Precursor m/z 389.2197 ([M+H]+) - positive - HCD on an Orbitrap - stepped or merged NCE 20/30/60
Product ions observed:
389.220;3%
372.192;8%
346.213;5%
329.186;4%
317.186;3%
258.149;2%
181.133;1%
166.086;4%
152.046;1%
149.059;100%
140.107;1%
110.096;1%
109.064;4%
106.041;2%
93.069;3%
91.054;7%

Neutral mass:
388.2111
Formula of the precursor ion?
C20H29N4O4+
Base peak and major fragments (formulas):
372.192 C20H26N3O4+, 346.213 C19H28N3O3+, 329.186 C19H25N2O3+, 317.186 C18H25N2O3+, 166.086 C9H12NO2+, 149.059 C9H9O2+, 109.064 C7H9O+, 91.054 C7H7+
Formula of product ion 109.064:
C7H9O+
What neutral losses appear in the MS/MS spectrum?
H3N (ammonia) to 372.192; CHNO (isocyanic acid) to 346.213
Which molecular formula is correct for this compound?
C20H28N4O4
Total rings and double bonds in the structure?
9
Detected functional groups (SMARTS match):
amide, methoxy, urea, benzene ring, pyrrolidine
Elucidated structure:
COc1cc(C)ccc1C(=O)N1CCC2(NC(=O)CCNC(N)=O)CCCC12
Assigned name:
3-(carbamoylamino)-N-[1-(2-methoxy-4-methylbenzoyl)-octahydrocyclopenta[b]pyrrol-3a-yl]propanamide
